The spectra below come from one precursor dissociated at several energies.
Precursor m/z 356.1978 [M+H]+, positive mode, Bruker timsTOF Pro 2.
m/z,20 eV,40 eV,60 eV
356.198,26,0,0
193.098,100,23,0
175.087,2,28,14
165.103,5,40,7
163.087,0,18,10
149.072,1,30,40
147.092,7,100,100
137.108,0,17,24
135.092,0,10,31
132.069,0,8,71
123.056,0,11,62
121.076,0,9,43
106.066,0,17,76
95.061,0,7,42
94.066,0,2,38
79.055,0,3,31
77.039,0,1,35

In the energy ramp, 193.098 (C10H13N2O2+) starts as the base peak and 147.092 (C9H11N2+) ends as it.
{"fragments": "193.098 C10H13N2O2+, 175.087 C10H11N2O+, 165.103 C9H13N2O+, 163.087 C9H11N2O+, 149.072 C8H9N2O+, 147.092 C9H11N2+, 137.108 C8H13N2+, 135.092 C8H11N2+", "formula": "C20H25N3O3", "smiles": "CC1COc2ccccc2CN1C(=O)c1cn(C)nc1C1CCOCC1"}
